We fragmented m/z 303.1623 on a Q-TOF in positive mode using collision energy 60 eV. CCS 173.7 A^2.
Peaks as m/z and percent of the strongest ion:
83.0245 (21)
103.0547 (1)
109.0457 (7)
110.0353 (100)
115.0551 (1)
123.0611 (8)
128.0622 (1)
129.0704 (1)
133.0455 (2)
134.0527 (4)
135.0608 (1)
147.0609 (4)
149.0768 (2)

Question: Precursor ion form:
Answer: [M+H]+
Question: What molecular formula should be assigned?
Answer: C16H19FN4O
Question: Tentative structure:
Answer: Cc1cc(F)ccc1C1CCN(C(=O)c2ncn(C)n2)CC1
